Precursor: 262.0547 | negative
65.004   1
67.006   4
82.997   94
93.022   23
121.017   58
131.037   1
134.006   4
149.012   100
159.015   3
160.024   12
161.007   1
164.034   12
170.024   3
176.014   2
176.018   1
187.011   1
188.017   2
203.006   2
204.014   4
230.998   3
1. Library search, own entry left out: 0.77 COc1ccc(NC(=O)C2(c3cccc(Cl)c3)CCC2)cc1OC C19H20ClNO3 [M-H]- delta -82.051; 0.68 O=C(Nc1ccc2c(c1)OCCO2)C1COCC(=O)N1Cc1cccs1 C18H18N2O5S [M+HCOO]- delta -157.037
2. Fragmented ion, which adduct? [M-H]-
3. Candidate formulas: C13H13NO3S (+1.4 ppm), C8H16F3NOS2 (-2.1 ppm), C7H16Cl2FN3O2 (+6.1 ppm), C6H16ClFN3O3P (+6.8 ppm), C12H16Cl2FN (-9.1 ppm); 25 CHNOPSFCl formulas within 10 ppm
4. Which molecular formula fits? C13H13NO3S
5. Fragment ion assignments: 204.014 C10H6NO2S-; 164.034 C8H6NO3-; 82.997 C4H3S-
6. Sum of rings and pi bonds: 8
7. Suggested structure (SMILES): COc1cc(NC(=O)c2ccsc2)cc(OC)c1
8. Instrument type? Bruker timsTOF Pro 2
9. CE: 60 eV
10. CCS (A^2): 163.2
